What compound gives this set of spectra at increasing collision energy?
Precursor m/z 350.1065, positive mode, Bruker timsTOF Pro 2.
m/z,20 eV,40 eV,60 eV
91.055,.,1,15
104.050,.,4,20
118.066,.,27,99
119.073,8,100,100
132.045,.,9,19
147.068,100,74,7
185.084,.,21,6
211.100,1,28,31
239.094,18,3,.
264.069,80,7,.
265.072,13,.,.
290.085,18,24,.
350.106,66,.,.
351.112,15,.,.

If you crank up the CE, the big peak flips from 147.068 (C9H9NO+) to 119.073 (C8H9N+).
Ionization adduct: [M+H]+. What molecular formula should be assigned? C17H19NO5S. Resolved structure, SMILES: c1cc(NC(=O)C(C)OC)ccc1Oc1ccc(S(C)(=O)=O)cc1.
